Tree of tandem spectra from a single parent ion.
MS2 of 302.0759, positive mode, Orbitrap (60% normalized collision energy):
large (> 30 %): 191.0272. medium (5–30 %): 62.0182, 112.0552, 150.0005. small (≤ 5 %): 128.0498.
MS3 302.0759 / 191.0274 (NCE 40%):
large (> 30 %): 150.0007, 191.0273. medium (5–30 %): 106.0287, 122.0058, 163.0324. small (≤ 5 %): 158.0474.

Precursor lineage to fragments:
C15H13FN3OS+, minus C6H6FN gives C9H7N2OS+
Which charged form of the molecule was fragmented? [M+H]+. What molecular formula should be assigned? C15H12FN3OS. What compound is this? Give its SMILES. Cc1nc2cc(NC(=O)c3ncc(F)cc3C)ccc2s1.
